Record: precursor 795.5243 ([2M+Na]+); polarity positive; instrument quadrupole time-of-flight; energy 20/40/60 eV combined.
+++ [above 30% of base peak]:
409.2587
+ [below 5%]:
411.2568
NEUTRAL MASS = 386.2682
FORMULA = C22H34N4O2
